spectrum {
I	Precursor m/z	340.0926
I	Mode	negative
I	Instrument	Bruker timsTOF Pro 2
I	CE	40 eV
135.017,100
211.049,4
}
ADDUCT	[M-H]-
FORMULA	C15H14F3N3O3
FRAGMENTS	211.049 C10H6F3N2-, 135.017 C4H2F3N2-
SMILES	CC(C)(NC(=O)c1cccc(-n2nccc2C(F)(F)F)c1)C(=O)O
